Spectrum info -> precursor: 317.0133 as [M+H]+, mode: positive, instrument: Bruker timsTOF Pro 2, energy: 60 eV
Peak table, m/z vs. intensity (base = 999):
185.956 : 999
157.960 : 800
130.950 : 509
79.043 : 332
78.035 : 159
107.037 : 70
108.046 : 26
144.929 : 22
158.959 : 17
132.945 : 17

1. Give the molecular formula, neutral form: C11H13BrN2O4
2. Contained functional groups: carboxylic acid, amide, morpholine, aryl bromide
3. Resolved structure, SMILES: O=C(c1cc(Br)cn1C)N1CCOC(C(=O)O)C1
